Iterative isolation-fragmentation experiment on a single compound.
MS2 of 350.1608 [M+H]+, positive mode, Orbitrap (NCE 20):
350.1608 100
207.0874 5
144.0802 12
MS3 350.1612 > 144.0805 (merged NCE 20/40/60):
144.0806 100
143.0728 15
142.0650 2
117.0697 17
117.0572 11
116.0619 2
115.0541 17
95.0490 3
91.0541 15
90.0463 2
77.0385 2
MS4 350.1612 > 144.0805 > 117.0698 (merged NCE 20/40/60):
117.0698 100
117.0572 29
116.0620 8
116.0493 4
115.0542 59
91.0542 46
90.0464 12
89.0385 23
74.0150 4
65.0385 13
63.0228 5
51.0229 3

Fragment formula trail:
C19H20N5O2+ -(C9H10N4O2)-> C10H10N+ -(CHN)-> C9H9+
Formula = C19H19N5O2
Smiles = Cn1c(=O)c2c(NCCc3c[nH]c4ccccc34)ccnc2n(C)c1=O
